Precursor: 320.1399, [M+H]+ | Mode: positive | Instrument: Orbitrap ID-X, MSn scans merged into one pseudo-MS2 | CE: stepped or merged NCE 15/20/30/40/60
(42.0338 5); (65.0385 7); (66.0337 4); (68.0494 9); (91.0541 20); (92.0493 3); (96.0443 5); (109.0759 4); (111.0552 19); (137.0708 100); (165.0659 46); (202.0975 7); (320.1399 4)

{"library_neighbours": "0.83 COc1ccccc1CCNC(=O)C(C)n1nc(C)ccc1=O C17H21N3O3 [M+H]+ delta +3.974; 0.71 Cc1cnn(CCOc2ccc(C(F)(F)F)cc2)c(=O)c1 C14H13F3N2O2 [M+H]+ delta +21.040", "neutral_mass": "319.1332", "formula": "C16H18FN3O3", "fragments": "165.0659 C8H9N2O2+, 137.0708 C7H9N2O+, 111.0552 C5H7N2O+, 96.0443 C5H6NO+, 91.0541 C7H7+, 68.0494 C4H6N+, 65.0385 C5H5+, 42.0338 C2H4N+", "groups": "amide, benzene ring, aryl fluoride", "smiles": "Cc1ccc(=O)n(C(C)C(=O)NCCOc2ccc(F)cc2)n1"}
